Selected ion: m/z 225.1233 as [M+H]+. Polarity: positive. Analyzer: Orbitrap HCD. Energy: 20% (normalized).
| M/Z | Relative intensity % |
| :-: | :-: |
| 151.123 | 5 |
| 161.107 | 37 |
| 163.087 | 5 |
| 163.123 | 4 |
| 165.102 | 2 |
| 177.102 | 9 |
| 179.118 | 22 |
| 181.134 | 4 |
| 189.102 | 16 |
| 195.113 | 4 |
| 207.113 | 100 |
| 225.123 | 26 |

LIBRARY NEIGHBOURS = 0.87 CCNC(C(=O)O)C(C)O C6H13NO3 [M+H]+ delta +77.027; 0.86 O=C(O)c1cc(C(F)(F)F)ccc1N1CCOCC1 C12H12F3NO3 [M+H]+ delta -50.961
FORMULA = C11H16N2O3
FRAGMENTS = 207.113 C11H15N2O2+, 189.102 C11H13N2O+, 179.118 C10H15N2O+, 177.102 C10H13N2O+, 161.107 C10H13N2+
SMILES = CCn1cc(C(=O)O)c(C2CCOCC2)n1
